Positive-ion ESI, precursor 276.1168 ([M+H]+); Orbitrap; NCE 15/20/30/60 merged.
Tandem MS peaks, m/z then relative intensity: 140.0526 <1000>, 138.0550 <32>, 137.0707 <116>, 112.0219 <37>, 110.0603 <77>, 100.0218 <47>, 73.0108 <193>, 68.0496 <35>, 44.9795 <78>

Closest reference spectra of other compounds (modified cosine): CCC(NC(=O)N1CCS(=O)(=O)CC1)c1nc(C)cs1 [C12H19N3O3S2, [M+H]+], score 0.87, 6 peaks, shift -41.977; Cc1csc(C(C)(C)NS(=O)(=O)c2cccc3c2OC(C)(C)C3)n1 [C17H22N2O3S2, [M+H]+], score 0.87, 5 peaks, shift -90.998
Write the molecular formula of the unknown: C14H17N3OS
Assigned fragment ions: 140.0526 C7H10NS+, 137.0707 C7H9N2O+, 100.0218 C4H6NS+
Neutral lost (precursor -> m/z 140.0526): C7H8N2O
Structure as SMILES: Cc1cccc(C(=O)NC(C)(C)c2nc(C)cs2)n1
